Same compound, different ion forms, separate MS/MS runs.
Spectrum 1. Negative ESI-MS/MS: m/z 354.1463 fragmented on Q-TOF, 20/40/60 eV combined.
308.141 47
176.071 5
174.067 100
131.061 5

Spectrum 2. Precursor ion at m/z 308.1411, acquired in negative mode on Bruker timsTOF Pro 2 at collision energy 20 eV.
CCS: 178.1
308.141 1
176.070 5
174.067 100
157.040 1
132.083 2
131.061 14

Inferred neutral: 309.1481 from 354.1463 as [M+HCOO]-, 309.1484 from 308.1411 as [M-H]-
1. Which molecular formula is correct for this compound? C18H19N3O2
2. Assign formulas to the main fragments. from the [M+HCOO]- precursor, 308.141 C18H18N3O2-, 176.071 C10H10NO2-, 174.067 C9H8N3O-, 131.061 C8H7N2-
3. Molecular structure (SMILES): c1cccc(CC(CO)NC(=O)NCc2cccc(C#N)c2)c1
